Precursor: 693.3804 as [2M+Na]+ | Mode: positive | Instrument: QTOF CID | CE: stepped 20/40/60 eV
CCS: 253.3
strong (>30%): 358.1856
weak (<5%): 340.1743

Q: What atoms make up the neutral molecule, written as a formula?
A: C16H25N5O3
Q: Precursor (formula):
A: C32H50N10NaO6+
Q: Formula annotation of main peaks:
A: 358.1856 C16H25N5NaO3+
